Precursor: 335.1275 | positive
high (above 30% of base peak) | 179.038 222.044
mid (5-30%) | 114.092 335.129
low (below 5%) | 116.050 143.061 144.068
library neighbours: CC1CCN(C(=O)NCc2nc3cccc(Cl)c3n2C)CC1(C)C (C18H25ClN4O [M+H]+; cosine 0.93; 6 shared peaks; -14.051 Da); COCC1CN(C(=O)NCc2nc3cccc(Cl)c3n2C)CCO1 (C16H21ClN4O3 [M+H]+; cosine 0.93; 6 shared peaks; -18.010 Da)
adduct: [M+H]+
formula: C16H19ClN4O2
rdbe: 9
smiles: Cn1c(CNC(=O)N2CC3C(CO)C3C2)nc2cccc(Cl)c21
instrument: Bruker timsTOF Pro 2
collision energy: stepped 20/40/60 eV
ccs: 182.6
